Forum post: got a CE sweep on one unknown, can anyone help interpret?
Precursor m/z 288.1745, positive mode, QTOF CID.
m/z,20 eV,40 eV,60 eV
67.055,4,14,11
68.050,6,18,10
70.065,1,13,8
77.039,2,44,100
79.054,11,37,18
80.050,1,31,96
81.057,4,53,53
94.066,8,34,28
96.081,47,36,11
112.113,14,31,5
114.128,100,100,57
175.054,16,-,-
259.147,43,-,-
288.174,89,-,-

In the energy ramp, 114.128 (C7H16N+) starts as the base peak and 77.039 (C6H5+) ends as it.
1. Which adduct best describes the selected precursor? [M+H]+
2. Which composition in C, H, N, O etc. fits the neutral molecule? C13H25N3O2S
3. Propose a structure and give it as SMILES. CCC1CCN(S(=O)(=O)NC2CC3(C2)CC3N)CC1
